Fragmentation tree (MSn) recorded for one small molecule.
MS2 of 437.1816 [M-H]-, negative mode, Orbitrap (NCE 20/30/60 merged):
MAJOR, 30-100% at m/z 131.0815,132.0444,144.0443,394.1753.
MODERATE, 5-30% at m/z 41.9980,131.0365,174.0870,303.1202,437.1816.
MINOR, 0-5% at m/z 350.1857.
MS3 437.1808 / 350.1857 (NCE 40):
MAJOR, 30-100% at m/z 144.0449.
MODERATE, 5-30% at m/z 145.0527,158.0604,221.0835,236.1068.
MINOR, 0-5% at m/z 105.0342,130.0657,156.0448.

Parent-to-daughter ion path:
C23H25N4O5-, minus C2HNO3 gives C21H24N3O2-
- Neutral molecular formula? C23H26N4O5
- Exam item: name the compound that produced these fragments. EiM08-12174
- Can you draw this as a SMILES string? NC(=O)NCCCC(NC(=O)Cn1ccc2ccc(OCc3ccccc3)cc21)C(=O)O
